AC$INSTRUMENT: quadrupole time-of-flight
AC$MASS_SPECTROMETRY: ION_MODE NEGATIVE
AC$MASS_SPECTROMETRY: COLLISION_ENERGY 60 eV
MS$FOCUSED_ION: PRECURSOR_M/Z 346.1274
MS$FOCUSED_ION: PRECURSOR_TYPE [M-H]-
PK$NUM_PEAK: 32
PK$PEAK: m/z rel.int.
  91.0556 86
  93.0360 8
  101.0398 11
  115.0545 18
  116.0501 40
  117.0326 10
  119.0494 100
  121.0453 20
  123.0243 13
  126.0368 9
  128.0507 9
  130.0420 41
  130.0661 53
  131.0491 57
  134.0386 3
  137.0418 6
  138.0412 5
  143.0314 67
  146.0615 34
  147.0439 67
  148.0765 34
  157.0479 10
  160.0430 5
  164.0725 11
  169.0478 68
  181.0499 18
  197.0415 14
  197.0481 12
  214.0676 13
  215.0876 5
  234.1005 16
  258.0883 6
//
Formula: C19H19F2NO3
Smiles: O=C(CCc1ccc(OC(F)F)cc1)NC1c2ccccc2CC1O
